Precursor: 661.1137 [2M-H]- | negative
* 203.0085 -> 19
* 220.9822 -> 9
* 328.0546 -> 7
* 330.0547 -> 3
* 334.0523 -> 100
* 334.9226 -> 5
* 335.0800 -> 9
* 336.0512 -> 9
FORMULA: C13H12F3N3O2S
INSTRUMENT: Bruker timsTOF Pro 2
COLLISION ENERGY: 40 eV
CCS: 246.3
